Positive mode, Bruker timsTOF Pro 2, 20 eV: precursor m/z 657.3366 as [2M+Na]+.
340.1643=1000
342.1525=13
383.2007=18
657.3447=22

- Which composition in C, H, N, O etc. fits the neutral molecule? C17H23N3O3
- Main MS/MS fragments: 340.1643 C17H23N3NaO3+
- Unsaturation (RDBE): 8
